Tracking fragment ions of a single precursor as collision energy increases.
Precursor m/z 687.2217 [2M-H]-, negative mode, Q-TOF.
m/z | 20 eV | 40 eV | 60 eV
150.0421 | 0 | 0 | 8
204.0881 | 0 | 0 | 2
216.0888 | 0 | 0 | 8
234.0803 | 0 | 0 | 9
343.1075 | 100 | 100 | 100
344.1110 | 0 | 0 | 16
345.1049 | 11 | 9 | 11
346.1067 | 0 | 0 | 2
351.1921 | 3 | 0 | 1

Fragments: 343.1075 C16H16ClN6O-
Formula: C16H17ClN6O
Smiles: c1cccc(N2CCC(CNc3nc(=O)c4cn[nH]c4[nH]3)C2)c1Cl
